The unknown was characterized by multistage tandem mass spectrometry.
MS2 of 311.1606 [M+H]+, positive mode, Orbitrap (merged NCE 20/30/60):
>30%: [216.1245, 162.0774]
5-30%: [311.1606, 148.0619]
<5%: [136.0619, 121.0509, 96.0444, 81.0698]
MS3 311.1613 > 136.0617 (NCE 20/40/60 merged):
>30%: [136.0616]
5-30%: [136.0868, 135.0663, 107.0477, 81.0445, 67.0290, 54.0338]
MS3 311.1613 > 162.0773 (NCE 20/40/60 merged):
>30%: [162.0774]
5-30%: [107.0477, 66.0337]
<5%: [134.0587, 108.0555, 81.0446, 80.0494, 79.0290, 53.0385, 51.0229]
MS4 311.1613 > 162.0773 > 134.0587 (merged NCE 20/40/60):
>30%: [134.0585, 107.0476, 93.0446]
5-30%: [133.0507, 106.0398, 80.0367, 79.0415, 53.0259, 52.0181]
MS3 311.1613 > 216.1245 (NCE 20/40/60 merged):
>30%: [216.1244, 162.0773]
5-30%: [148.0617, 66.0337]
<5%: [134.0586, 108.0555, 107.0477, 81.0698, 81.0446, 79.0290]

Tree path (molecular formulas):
C16H19N6O+ -(C11H13NO)-> C5H6N5+
C16H19N6O+ -(C9H11NO)-> C7H8N5+ -(CH2N)-> C6H6N4+
C16H19N6O+ -(C5H5NO)-> C11H14N5+
Predicted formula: C16H18N6O. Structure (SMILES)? c1cc(OCC2CCCN(c3ccc4nncn4n3)C2)ccn1.
